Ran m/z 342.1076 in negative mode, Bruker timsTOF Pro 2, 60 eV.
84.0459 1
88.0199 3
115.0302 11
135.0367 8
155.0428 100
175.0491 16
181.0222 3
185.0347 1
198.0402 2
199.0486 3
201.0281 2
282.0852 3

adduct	[M-H]-
candidate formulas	C17H20ClF2NO2 (-0.5 ppm), C15H16F3N3O3 (+1.5 ppm), C17H23ClFNOS (-7.0 ppm), C10H23ClN5O4P (-8.0 ppm); 71 CHNOPSFCl formulas within 10 ppm
formula	C15H16F3N3O3
fragments	199.0486 C9H6F3N2-; 175.0491 C7H6F3N2-; 155.0428 C7H5F2N2-
name	N-[2-acetamido-5-(trifluoromethyl)phenyl]-2-(2-oxopyrrolidin-1-yl)acetamide
smiles	CC(=O)Nc1ccc(C(F)(F)F)cc1NC(=O)CN1CCCC1=O
